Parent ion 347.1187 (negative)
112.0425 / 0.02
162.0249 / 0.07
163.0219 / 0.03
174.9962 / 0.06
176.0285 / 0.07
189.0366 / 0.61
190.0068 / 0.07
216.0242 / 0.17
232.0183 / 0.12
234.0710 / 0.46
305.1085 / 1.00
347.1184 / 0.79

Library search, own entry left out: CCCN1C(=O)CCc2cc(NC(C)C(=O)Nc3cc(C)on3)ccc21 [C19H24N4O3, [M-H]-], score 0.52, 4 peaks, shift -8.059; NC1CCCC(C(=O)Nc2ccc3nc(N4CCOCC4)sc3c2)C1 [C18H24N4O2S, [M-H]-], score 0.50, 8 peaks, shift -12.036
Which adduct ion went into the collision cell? [M-H]-
What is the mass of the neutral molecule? 348.1256
Empirical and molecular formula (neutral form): C16H20N4O3S
What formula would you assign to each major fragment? 305.1085 C14H17N4O2S-, 234.0710 C11H12N3OS-, 232.0183 C10H6N3O2S-, 216.0242 C10H6N3OS-, 190.0068 C8H4N3OS-, 176.0285 C8H6N3S-, 174.9962 C8H3N2OS-
Annotated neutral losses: C2H2O (ketene) to 305.1085
Best-matching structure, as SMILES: CC(=O)NC(C)C(=O)Nc1ccc2nc(N3CCOCC3)sc2c1
Instrument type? Bruker timsTOF Pro 2
Collision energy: 20/40/60 eV combined
CCS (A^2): 194.1
